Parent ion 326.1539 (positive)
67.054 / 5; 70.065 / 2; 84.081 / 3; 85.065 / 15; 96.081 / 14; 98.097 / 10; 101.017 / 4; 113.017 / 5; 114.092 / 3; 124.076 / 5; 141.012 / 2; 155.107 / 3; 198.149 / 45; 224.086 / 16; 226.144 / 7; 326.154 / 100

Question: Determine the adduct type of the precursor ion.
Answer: [M+H]+
Question: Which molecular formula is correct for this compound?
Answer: C15H23N3O3S
Question: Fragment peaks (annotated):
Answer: 224.086 C10H14N3OS+, 198.149 C11H20NO2+, 98.097 C6H12N+, 96.081 C6H10N+, 85.065 C5H9O+
Question: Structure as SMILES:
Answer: O=C(CN1CCC(OCC2CCCO2)CC1)Nc1nccs1
Question: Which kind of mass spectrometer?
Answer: Bruker timsTOF Pro 2
Question: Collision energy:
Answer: 20/40/60 eV combined
Question: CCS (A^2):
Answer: 180.9
